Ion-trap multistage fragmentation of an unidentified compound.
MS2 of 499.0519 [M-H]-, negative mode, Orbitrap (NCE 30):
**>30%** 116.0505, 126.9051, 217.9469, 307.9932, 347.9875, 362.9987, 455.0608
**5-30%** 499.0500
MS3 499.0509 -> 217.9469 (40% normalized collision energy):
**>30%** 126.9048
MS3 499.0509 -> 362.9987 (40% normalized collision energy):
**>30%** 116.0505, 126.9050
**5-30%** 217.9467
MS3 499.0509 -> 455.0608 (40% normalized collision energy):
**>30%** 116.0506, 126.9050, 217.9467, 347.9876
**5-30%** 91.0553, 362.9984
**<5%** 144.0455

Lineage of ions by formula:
C23H20IN2O3- -(C17H15NO3)-> C6H5IN-
C23H20IN2O3- -(C8H8O2)-> C15H12IN2O-
C23H20IN2O3- -(CO2)-> C22H20IN2O-
1. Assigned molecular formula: C23H21IN2O3
2. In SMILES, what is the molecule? O=C(O)c1cc(I)ccc1NC(=O)C(Cc1ccccc1)NCc1ccccc1
